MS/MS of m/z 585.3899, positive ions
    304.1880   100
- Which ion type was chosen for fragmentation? [2M+Na]+
- Theoretical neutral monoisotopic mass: 281.1991
- Which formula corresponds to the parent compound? C16H27NO3
- Write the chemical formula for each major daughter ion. 304.1880 C16H27NNaO3+
- MS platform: Bruker timsTOF Pro 2
- Which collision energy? 20/40/60 eV combined
